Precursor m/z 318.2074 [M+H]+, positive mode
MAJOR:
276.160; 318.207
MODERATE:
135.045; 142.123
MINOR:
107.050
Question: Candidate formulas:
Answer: C12H27N7OS (+1.1 ppm), C19H27NO3 (+3.2 ppm), C17H24FN5 (-4.6 ppm), C14H27F4NO2 (+7.4 ppm); 12 CHNOPSFCl formulas within 10 ppm
Question: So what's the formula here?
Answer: C19H27NO3
Question: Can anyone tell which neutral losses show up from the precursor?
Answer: C3H6 (propene) to 276.160
Question: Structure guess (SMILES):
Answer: CC(C)Oc1ccccc1CC(=O)N1CCCOC2CCCC21
Question: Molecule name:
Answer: 1-{octahydro-2H-cyclopenta[b][1,4]oxazepin-5-yl}-2-[2-(propan-2-yloxy)phenyl]ethan-1-one
Question: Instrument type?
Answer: Bruker timsTOF Pro 2
Question: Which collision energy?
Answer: 20 eV
Question: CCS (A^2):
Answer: 177.6
